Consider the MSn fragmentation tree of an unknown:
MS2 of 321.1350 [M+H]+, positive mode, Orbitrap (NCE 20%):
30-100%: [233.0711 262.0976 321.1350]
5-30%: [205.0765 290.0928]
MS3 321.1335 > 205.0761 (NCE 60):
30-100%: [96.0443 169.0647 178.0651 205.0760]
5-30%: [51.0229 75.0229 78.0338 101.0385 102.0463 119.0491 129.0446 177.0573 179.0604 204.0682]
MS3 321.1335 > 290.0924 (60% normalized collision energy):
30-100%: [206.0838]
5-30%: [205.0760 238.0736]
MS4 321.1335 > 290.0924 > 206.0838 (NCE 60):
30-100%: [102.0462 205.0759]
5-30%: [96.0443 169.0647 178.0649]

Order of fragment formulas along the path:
C18H17N4O2+ -(C4H8N2O2)-> C14H9N2+
C18H17N4O2+ -(CH5N)-> C17H12N3O2+ -(C3H2NO2)-> C14H10N2+
What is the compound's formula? C18H16N4O2. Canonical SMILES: CNC(=O)CNC(=O)c1cc(-c2ccccn2)nc2ccccc12.
